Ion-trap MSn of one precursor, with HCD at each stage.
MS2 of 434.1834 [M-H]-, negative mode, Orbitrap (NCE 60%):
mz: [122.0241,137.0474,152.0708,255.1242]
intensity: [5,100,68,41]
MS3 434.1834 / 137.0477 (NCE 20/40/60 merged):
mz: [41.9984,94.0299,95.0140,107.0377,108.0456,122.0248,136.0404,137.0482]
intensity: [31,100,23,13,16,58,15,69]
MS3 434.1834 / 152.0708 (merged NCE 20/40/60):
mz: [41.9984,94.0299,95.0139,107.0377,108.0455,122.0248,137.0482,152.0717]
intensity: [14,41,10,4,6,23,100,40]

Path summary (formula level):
C23H24N5O4-, minus C15H14N4O2 gives C8H10NO2-
{"formula": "C23H25N5O4", "smiles": "COc1cc(NC(=O)Nc2cccc(-c3ccc(N4CCOCC4)nn3)c2)cc(OC)c1", "name": "3-(3,5-DIMETHOXYPHENYL)-1-{3-[6-(MORPHOLIN-4-YL)PYRIDAZIN-3-YL]PHENYL}UREA"}
